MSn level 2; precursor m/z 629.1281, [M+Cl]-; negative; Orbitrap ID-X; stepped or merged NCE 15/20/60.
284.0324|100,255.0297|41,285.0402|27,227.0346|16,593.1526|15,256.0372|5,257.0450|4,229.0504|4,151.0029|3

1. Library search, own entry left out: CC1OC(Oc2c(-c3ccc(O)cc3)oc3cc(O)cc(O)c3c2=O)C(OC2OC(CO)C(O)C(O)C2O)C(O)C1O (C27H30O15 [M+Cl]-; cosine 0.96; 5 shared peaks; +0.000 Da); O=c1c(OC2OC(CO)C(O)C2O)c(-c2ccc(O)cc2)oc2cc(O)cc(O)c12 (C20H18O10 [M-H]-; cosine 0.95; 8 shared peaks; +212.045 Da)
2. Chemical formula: C27H30O15
3. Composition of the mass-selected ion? C27H30ClO15-
4. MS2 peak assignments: 593.1526 C27H29O15-; 285.0402 C15H9O6-; 284.0324 C15H8O6-; 257.0450 C14H9O5-; 256.0372 C14H8O5-; 255.0297 C14H7O5-
5. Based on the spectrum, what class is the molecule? Phenylpropanoids and polyketides > Flavonoids > Flavonoid glycosides
6. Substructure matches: phenol, alcohol, glycoside, benzene ring
7. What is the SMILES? CC1OC(OCC2OC(Oc3c(-c4ccc(O)cc4)oc4cc(O)cc(O)c4c3=O)C(O)C(O)C2O)C(O)C(O)C1O
8. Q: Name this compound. Kaempferol 3-robinobioside
9. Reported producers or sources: Ginkgo biloba, Camellia sinensis and 136 more
